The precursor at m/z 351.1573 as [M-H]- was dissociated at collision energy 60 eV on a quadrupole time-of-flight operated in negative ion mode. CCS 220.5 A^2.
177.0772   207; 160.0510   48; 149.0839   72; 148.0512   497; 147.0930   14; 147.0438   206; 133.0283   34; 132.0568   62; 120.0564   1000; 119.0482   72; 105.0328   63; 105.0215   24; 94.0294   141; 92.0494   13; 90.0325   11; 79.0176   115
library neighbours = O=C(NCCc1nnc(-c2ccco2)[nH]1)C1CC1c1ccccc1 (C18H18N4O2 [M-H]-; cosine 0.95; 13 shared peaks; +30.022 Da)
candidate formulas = C18H20N6O2 (-0.6 ppm), C15H29O7P (-1.5 ppm), C19H29O2PS (+5.6 ppm), C18H22F6 (+5.7 ppm), C17H27ClF2O3 (+8.2 ppm); 54 CHNOPSFCl formulas within 10 ppm
formula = C18H20N6O2
smiles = O=C(NCCc1nnc(-c2ccco2)[nH]1)c1ccc(NCC2CC2)nc1
name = 6-[(cyclopropylmethyl)amino]-N-{2-[5-(furan-2-yl)-4H-1,2,4-triazol-3-yl]ethyl}pyridine-3-carboxamide
